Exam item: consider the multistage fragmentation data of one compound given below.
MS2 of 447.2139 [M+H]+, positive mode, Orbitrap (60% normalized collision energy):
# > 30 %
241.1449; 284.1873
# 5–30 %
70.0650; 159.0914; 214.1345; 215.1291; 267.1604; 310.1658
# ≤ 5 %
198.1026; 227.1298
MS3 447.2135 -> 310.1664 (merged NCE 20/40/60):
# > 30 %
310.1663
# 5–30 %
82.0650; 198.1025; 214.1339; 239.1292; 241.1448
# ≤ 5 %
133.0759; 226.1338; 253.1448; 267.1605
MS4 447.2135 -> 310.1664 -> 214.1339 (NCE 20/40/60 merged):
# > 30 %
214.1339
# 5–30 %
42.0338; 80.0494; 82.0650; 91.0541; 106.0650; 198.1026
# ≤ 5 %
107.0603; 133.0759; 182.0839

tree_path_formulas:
C24H27N6O3+ -(C7H7NO2)-> C17H20N5O+
Question: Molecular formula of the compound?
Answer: C24H26N6O3
Question: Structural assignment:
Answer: c1c(C)nc(Nc2ccc(C)cc2)nc1N1CCN(C(=O)Nc2ccc3c(c2)OCO3)CC1
Question: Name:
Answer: N-(2H-1,3-BENZODIOXOL-5-YL)-4-{6-METHYL-2-[(4-METHYLPHENYL)AMINO]PYRIMIDIN-4-YL}PIPERAZINE-1-CARBOXAMIDE
